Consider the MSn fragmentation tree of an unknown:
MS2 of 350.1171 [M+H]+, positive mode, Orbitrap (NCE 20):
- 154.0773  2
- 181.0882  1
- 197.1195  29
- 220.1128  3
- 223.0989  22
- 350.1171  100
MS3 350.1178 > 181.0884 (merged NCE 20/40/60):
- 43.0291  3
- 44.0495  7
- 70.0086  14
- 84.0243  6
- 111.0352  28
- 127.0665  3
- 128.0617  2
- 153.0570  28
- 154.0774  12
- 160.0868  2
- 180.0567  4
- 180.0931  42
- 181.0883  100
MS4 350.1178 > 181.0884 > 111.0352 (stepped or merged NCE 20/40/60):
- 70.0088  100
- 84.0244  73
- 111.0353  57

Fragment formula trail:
C16H18ClFN5O+ -(C8H8ClNO)-> C8H10FN4+ -(C3H6N2)-> C5H4FN2+
FORMULA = C16H17ClFN5O
SMILES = Cc1ncnc(N2CCN(C(=O)Nc3ccccc3Cl)CC2)c1F
